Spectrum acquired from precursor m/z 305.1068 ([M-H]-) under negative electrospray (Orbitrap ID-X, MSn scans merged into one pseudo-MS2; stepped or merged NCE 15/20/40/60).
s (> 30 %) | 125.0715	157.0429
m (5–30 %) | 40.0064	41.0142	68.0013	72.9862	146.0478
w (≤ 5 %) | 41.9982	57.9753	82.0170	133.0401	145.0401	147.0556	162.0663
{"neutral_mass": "306.1150", "candidate_formulas": "C9H18F4N4OS (+1.1 ppm), C14H18N4O2S (-3.2 ppm), C14H15FN4O3 (+4.1 ppm), C11H20Cl2N6 (+4.7 ppm), C12H17F3N4S (+4.8 ppm); 22 CHNOPSFCl formulas within 5 ppm", "formula": "C14H18N4O2S", "smiles": "Cc1cc(C)n(NC(=S)NC(=O)CC(C)C)c(=O)c1C#N"}
